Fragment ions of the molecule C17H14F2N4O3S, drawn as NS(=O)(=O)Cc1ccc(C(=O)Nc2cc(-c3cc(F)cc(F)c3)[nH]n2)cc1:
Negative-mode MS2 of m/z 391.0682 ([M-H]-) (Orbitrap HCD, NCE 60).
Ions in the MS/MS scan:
low [<5%]: 78.974 [HNO2S-] 311.089 [C17H11F2N3O-]
mid [5-30%]: 61.971 [NOS-] 77.966 [NO2S-] 79.981 [H2NO2S-] 194.054 [C9H6F2N3-]
high [>30%]: 193.046 220.034 [C10H4F2N3O-]
